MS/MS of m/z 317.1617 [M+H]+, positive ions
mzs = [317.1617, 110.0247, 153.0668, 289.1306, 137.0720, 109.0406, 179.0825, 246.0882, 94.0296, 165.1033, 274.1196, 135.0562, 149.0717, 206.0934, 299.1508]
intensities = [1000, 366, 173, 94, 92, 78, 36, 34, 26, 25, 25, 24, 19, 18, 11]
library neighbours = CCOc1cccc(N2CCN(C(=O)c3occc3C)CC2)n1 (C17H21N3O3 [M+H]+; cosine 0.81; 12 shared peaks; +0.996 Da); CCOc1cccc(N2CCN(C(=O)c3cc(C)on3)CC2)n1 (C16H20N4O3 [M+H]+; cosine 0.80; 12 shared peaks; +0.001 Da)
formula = C16H20N4O3
smiles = CCOc1cccc(N2CCN(C(=O)c3ncoc3C)CC2)n1
name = 1-(6-ethoxypyridin-2-yl)-4-(5-methyl-1,3-oxazole-4-carbonyl)piperazine
instrument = Bruker timsTOF Pro 2
collision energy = stepped 20/40/60 eV
ccs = 173.4
